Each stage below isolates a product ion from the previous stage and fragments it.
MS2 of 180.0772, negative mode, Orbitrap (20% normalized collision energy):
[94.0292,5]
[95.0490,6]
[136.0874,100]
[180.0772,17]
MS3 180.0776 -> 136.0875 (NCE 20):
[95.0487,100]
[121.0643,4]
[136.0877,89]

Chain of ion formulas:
C8H10N3O2- -(CO2)-> C7H10N3-
adduct	[M-H]-
formula	C8H11N3O2
smiles	Cc1nc2n(n1)CC(C(=O)O)CC2
